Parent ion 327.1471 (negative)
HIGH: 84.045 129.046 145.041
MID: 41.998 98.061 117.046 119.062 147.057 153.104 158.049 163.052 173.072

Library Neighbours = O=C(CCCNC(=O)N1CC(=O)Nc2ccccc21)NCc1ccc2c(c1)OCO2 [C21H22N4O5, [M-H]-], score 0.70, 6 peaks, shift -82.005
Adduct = [M-H]-
Neutral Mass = 328.1535
Formula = C17H20N4O3
Diagnostic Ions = 41.998 = cyanate
Rdbe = 10
Smiles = O=C1CC(C(=O)N2CCN(C(=O)C3CC3)CC2)c2cccnc2N1
Instrument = Orbitrap ID-X
Collision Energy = NCE 60%
